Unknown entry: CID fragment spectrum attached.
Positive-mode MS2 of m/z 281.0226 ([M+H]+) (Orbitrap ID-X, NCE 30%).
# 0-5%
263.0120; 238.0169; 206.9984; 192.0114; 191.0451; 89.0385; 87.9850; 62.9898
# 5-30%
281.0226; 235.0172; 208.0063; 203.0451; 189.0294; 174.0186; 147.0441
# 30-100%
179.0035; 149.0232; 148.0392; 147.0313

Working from [M+H]+: M = 281.0226 - 1.0073 = 280.0153 Da.
Filtering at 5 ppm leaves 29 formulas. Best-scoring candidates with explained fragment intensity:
C11H8N2O5S -0.2 ppm, 100%
C9H10F2N2O2S2 +0.5 ppm, 99%
C10H6FN4O3P -3.0 ppm, 74%
C8H9FN2O6S -4.3 ppm, 67%
Record: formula C11H8N2O5S; mass accuracy -0.2 ppm; RDBE 9; chosen by fragment support.
Explained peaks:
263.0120 C11H7N2O4S+, loss of water (H2O)
235.0172 C10H7N2O3S+, loss of formic acid (or H2O + CO) (CH2O2)
189.0294 C9H5N2O3+, loss of C2H4O2S
174.0186 C9H4NO3+, loss of C2H5NO2S
With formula C11H8N2O5S, the structure that explains the spectrum is C(Sc1nnc(-c2ccc3c(c2)OCO3)o1)C(=O)O.
